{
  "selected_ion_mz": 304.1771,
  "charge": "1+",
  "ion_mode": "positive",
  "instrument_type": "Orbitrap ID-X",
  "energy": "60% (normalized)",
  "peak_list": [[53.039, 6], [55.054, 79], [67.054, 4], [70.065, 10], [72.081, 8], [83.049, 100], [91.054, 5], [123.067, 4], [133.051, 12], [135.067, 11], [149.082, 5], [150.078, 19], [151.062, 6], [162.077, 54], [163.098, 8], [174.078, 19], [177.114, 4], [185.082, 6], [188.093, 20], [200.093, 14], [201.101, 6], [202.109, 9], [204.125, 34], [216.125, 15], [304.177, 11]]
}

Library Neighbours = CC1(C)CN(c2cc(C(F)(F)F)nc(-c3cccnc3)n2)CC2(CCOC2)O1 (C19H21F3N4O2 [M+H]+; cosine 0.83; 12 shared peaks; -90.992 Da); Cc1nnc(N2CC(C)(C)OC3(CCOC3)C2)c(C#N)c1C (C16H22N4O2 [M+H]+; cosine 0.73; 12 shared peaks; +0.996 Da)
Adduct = [M+H]+
Neutral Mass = 303.1695
Candidate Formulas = C15H21N5O2 (+1.0 ppm), C10H24F3N5S (-2.1 ppm), C13H26N3O3P (-4.5 ppm); 8 CHNOPSFCl formulas within 5 ppm
Formula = C15H21N5O2
Fragments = 216.125 C11H14N5+, 204.125 C10H14N5+, 188.093 C9H10N5+, 174.078 C8H8N5+, 162.077 C7H8N5+, 150.078 C6H8N5+, 83.049 C5H7O+, 55.054 C4H7+
Smiles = Cn1ncc2c(N3CC(C)(C)OC4(CCOC4)C3)ncnc21
